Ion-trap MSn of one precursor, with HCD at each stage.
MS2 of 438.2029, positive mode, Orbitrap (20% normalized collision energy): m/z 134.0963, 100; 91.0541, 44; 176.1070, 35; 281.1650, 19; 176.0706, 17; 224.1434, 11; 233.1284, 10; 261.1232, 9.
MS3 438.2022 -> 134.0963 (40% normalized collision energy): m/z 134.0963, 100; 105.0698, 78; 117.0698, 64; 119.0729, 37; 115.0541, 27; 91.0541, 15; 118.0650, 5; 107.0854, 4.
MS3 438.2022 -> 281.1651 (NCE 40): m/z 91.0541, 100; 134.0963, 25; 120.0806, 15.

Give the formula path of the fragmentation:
C24H28N3O5+ -(C15H16N2O5)-> C9H12N+
1. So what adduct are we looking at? [M+H]+
2. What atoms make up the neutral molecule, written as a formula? C24H27N3O5
3. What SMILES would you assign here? O=C(NCC(=O)N1CCc2ccccc2C1)C1CC(O)CN1C(=O)OCc1ccccc1
